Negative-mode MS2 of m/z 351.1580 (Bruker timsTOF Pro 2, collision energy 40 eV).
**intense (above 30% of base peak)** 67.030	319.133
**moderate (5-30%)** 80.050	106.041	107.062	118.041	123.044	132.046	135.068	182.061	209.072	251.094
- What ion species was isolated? [M-H]-
- Formula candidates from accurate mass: C18H20N6O2 (+1.4 ppm), C12H22F2N6O4 (-5.1 ppm), C20H29ClOS (+7.1 ppm); 59 CHNOPSFCl formulas within 10 ppm
- Predicted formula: C18H20N6O2
- For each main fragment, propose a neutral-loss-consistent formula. 319.133 C17H15N6O-, 132.046 C8H6NO-, 118.041 C6H4N3-, 106.041 C5H4N3-, 67.030 C3H3N2-
- Proposed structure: N1(C(=O)c2ccccc2Cn2cccn2)CC(OC)C(c2c[nH]nn2)C1
